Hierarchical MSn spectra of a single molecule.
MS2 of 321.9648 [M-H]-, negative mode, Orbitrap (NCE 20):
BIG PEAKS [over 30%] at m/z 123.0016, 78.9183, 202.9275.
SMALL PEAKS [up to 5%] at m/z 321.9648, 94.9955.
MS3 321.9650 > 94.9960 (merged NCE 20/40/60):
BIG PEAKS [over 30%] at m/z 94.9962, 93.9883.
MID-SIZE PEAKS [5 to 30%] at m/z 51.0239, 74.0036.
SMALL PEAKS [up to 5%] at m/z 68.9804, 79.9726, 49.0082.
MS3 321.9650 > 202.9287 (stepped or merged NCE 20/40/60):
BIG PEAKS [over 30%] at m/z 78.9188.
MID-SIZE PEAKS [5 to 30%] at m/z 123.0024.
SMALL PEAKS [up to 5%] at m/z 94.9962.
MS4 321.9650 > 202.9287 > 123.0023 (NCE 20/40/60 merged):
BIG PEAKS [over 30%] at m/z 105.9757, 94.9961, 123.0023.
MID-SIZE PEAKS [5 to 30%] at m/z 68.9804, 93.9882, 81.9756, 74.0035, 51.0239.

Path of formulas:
C12H9BrN3OS- -(C7H6BrN3O)-> C5H3S-
C12H9BrN3OS- -(C7H5NO)-> C5H4BrN2S- -(BrH)-> C5H3N2S-
1. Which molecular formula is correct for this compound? C12H10BrN3OS
2. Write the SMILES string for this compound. O=C(NN=Cc1ccc(Br)s1)Nc1ccccc1
